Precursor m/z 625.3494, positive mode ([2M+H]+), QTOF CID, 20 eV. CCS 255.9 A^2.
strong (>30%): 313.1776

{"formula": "C16H20N6O", "precursor_ion": "C32H41N12O2+", "fragments": "313.1776 C16H21N6O+"}
